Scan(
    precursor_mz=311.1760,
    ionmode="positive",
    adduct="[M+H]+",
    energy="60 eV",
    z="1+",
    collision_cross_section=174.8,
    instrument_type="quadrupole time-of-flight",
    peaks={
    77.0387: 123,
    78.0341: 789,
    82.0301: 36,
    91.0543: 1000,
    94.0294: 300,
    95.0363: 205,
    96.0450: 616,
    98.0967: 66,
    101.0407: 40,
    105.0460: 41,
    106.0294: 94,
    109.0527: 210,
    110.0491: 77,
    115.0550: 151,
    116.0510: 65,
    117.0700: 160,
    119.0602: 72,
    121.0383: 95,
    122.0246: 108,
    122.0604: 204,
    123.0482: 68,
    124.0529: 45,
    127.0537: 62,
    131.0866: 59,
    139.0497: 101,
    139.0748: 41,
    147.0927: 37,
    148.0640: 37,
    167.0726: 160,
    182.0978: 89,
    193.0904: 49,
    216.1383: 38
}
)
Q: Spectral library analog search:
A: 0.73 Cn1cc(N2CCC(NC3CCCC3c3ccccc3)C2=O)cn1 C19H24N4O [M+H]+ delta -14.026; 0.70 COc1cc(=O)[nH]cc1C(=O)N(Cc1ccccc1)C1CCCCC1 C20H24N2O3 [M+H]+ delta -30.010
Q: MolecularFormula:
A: C19H22N2O2
Q: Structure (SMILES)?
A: O=C(c1cc[nH]c(=O)c1)N1CCC(CCc2ccccc2)CC1
